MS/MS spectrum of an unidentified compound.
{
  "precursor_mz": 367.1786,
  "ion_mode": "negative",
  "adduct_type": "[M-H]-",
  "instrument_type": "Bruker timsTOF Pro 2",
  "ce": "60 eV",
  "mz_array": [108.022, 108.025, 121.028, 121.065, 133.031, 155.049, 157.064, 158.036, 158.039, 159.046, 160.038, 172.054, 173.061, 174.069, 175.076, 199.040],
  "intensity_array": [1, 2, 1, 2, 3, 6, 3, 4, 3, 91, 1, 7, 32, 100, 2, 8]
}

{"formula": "C20H24N4O3", "rdbe": "11", "smiles": "COc1ccc2c(c1)C1(CCO2)CC1C(=O)NC1CCc2nc(C)nn2C1"}
